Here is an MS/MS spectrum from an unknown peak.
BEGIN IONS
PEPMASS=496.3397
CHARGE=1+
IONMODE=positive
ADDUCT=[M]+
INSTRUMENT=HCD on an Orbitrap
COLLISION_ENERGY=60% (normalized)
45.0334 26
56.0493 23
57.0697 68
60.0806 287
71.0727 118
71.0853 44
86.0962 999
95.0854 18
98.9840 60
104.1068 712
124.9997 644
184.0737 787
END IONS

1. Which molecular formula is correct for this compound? C24H51NO7P+
2. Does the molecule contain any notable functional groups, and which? ester, alcohol, quaternary ammonium, phosphate, long alkyl chain
3. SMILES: CCCCCCCCCCCCCCCC(=O)OCC(O)COP(=O)(O)OCC[N+](C)(C)C
